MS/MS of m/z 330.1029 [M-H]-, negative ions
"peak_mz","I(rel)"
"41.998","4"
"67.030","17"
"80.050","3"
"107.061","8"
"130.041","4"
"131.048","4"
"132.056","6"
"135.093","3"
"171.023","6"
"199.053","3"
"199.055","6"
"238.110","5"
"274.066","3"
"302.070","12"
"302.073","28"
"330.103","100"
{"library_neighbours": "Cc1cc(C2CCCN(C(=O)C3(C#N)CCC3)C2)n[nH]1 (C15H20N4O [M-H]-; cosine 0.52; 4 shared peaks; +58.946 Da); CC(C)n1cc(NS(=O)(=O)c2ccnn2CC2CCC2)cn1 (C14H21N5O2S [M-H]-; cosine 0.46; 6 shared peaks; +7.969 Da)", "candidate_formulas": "C15H17N5O2S (-0.4 ppm), C14H19ClFN3O3 (+0.8 ppm), C10H17F4N5OS (+3.6 ppm); 29 CHNOPSFCl formulas within 5 ppm", "formula": "C15H17N5O2S", "precursor_ion": "C15H16N5O2S-", "fragments": "302.070 C13H12N5O2S-; 171.023 C6H7N2O2S-; 132.056 C7H6N3-; 107.061 C6H7N2-; 67.030 C3H3N2-", "smiles": "O=S(=O)(Nc1cccc2cn[nH]c12)c1ccnn1CC1CCC1", "instrument": "Orbitrap ID-X", "collision_energy": "NCE 20/45/60 merged"}
